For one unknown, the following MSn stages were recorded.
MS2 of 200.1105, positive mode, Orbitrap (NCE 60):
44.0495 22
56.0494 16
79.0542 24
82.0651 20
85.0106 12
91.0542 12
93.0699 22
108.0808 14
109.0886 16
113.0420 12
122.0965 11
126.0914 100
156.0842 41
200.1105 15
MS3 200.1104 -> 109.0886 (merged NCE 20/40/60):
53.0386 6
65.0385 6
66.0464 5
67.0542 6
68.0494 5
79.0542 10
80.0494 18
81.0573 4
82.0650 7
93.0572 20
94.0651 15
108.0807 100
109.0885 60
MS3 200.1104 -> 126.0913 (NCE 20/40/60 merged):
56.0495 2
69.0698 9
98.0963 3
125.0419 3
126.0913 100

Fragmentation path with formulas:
C10H18NOS+ -(C3H7OS)-> C7H11N+
C10H18NOS+ -(C3H6S)-> C7H12NO+
{"adduct": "[M+H]+", "formula": "C10H17NOS", "smiles": "C12CCN(CC1)CC21CSC(C)O1", "name": "Cevimeline"}
